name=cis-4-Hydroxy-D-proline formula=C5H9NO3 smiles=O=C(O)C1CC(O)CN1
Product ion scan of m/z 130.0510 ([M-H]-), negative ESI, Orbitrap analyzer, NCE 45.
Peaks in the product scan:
**BIG PEAKS [above 30% of base peak]** 130.051 [C5H8NO3-],112.040 [C5H6NO2-],84.045 [C4H6NO-],82.029 [C4H4NO-],73.029 [C3H5O2-],71.013 [C3H3O2-],68.050 [C4H6N-],66.034 [C4H4N-],57.034 [C3H5O-]
**MID-SIZE PEAKS [5-30%]** 61.988,55.019 [C3H3O-],44.998 [CHO2-],41.003 [C2HO-]
